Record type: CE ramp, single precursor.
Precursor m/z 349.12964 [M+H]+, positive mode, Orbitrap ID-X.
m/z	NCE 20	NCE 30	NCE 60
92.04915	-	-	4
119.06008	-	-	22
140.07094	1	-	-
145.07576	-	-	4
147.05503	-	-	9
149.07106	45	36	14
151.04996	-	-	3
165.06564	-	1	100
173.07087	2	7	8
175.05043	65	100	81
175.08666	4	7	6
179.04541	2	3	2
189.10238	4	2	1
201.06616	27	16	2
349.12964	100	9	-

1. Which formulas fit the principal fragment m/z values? 201.06616 C11H9N2O2+; 175.05043 C9H7N2O2+; 149.07106 C8H9N2O+; 119.06008 C7H7N2+
2. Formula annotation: C19H16N4O3
3. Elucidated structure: Cc1ccc(NC(=O)c2ccc3[nH]c(=O)n(C)c3c2)cc1-c1ncco1
